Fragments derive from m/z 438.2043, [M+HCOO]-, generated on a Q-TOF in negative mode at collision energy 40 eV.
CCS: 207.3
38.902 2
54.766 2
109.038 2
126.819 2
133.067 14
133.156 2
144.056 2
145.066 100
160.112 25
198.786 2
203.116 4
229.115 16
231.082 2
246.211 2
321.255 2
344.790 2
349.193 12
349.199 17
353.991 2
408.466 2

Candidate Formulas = C23H27N3O3 (+2.2 ppm), C20H28F5NO (-7.7 ppm), C13H31N9OS2 (-8.1 ppm); 61 CHNOPSFCl formulas within 10 ppm
Formula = C23H27N3O3
Fragments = 349.193 C22H25N2O2-, 160.112 C11H14N-, 145.066 C10H9O-, 133.067 C9H9O-
Name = N1-[(3,4-dihydro-2H-1-benzopyran-4-yl)methyl]-4-phenylpiperidine-1,4-dicarboxamide
Smiles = c1ccc(C2(C(N)=O)CCN(C(=O)NCC3CCOc4ccccc43)CC2)cc1
